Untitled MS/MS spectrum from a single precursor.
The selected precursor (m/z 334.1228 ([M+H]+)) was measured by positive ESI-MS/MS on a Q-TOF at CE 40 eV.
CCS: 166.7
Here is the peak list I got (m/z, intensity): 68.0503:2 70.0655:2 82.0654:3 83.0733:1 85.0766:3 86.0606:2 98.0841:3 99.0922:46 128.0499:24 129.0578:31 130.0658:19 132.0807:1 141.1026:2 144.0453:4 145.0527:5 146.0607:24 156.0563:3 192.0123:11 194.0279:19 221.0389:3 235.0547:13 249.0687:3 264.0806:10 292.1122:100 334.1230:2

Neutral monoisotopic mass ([M+H]+): 334.1228 - 1.0073 = 333.1155 Da
Accurate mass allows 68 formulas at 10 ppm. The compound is C16H19N3O3S (+2.4 ppm, 9 rings plus double bonds).
Annotated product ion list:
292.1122 C14H18N3O2S+, loss of ketene (C2H2O)
264.0806 C12H14N3O2S+, loss of C4H6O
235.0547 C11H11N2O2S+, loss of C5H9NO
194.0279 C9H8NO2S+, loss of C7H12N2O
192.0123 C9H6NO2S+, loss of C7H14N2O
130.0658 C9H8N+, loss of C7H12N2O3S
129.0578 C9H7N+, loss of C7H13N2O3S
128.0499 C9H6N+, loss of C7H14N2O3S
99.0922 C5H11N2+, loss of C11H9NO3S
Explained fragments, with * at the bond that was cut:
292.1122 *N1CCCN(S(=O)(=O)c2cccc3cnccc23)CC1
194.0279 *S(=O)(=O)c1cccc2cnccc12
192.0123 *S(=O)(=O)c1cccc2cnccc12
130.0658 *c1cccc2cnccc12
The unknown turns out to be 1-[4-(isoquinoline-5-sulfonyl)-1,4-diazepan-1-yl]ethan-1-one; its formula is C16H19N3O3S and its SMILES is CC(=O)N1CCCN(S(=O)(=O)c2cccc3cnccc23)CC1.
